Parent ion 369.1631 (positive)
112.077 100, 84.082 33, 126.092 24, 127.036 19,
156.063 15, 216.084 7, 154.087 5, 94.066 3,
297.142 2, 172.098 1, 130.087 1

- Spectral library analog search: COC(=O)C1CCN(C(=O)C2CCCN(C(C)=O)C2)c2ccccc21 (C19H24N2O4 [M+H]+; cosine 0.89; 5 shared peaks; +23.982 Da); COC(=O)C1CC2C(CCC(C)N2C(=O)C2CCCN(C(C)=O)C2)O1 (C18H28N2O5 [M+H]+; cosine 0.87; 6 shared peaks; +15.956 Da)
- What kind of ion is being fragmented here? [M+H]+
- Give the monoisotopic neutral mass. 368.1548
- What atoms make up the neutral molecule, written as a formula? C18H22F2N2O4
- Determine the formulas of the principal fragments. 216.084 C10H12F2NO2+; 156.063 C8H8F2N+; 127.036 C7H5F2+; 126.092 C7H12NO+; 112.077 C6H10NO+; 84.082 C5H10N+
- Which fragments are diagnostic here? 84.082 = tetrahydropyridinium (piperidine type)
- Groups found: carboxylic acid, amide, benzene ring, piperidine, aryl fluoride
- Identified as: 3-[1-(1-acetylpiperidin-4-yl)-N-[(2,3-difluorophenyl)methyl]formamido]propanoic acid
- SMILES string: CC(=O)N1CCC(C(=O)N(CCC(=O)O)Cc2cccc(F)c2F)CC1
- Instrument: Bruker timsTOF Pro 2
- Which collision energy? 40 eV
- Collision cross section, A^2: 176.9
